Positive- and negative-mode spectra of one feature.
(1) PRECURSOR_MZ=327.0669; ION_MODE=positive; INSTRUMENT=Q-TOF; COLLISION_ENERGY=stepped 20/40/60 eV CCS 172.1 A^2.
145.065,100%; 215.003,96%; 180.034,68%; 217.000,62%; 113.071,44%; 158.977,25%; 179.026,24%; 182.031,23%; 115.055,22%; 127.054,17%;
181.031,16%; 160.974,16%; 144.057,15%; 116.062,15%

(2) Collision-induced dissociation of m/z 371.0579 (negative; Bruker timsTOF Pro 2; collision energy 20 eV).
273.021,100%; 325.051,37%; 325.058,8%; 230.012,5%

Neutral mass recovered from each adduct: 326.0596 from 327.0669 as [M+H]+, 326.0597 from 371.0579 as [M+HCOO]-.
Chemical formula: C15H16Cl2N2O2
Fragment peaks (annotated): from the [M+HCOO]- precursor, 325.051 C15H15Cl2N2O2-; 273.021 C11H11Cl2N2O2-; 230.012 C10H10Cl2NO-
Report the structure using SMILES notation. C#CCCNC(=O)NC1CCCOc2c1ccc(Cl)c2Cl
